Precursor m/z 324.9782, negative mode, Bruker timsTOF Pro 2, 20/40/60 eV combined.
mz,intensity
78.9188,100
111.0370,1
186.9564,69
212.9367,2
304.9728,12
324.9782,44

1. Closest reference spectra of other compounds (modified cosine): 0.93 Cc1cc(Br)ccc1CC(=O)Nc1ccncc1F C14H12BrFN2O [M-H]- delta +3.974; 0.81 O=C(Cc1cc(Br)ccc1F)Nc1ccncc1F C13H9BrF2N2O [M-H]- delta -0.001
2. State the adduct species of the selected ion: [M-H]-
3. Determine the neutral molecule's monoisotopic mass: 325.9866
4. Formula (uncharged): C13H9BrF2N2O
5. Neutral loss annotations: FH (hydrogen fluoride) to 304.9728
6. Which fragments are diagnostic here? 78.9188 = bromide
7. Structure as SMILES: c1(F)cnccc1NC(=O)Cc1ccc(Br)c(F)c1
8. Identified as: 2-(4-bromo-3-fluorophenyl)-N-(3-fluoropyridin-4-yl)acetamide
